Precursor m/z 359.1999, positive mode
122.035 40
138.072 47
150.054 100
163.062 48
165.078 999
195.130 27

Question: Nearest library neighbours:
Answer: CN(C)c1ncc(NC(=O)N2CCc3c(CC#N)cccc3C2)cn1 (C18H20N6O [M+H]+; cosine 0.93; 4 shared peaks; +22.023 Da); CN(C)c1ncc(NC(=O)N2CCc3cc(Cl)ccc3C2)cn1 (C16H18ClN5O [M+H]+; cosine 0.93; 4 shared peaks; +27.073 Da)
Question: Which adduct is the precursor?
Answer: [M+H]+
Question: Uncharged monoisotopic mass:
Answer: 358.1917
Question: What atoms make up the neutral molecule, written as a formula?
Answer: C18H23FN6O
Question: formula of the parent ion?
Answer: C18H24FN6O+
Question: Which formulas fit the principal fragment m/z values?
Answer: 165.078 C7H9N4O+; 163.062 C7H7N4O+; 150.054 C6H6N4O+; 138.072 C8H9FN+; 122.035 C5H4N3O+
Question: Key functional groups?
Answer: aniline nitrogen; urea; benzene ring; piperazine; pyrimidine; aryl fluoride
Question: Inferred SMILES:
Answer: CC1CN(C(=O)Nc2cnc(N(C)C)nc2)CCN1c1ccccc1F
Question: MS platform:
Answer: Bruker timsTOF Pro 2
Question: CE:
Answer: 40 eV
Question: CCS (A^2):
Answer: 194.2
